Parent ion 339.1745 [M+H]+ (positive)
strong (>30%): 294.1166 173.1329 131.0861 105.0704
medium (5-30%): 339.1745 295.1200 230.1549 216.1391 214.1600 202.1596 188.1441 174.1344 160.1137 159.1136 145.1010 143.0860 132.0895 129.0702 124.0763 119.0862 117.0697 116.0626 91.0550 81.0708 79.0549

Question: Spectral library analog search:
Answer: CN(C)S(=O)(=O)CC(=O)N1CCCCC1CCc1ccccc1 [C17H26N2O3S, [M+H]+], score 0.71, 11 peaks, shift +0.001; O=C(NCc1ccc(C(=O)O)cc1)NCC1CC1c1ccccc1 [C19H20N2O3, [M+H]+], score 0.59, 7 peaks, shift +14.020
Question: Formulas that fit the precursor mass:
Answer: C7H22ClF3N10 (+0.8 ppm), C17H26N2O3S (+2.4 ppm), C14H25ClF2N4O (-3.8 ppm); 43 CHNOPSFCl formulas within 10 ppm
Question: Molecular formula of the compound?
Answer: C17H26N2O3S
Question: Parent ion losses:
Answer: C2H7N (dimethylamine or ethylamine) to 294.1166
Question: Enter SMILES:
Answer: CCC1C(c2ccc(C)cc2)CCN1C(=O)CS(=O)(=O)N(C)C
Question: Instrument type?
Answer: Bruker timsTOF Pro 2
Question: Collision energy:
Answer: stepped 20/40/60 eV
Question: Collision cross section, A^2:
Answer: 182.8
